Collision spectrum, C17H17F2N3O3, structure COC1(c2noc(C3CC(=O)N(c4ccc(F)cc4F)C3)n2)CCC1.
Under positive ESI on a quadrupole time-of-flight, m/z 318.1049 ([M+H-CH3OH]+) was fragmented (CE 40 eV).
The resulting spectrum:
peak_mz: 149.071,166.046,194.042,140.031,142.047,196.057,168.061,97.041,96.045,148.056,97.076,180.063,80.050,154.044,161.064,133.076
rel. int.: 999,240,160,146,89,87,82,44,31,30,26,25,22,21,21,21
CCS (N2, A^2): 166.3
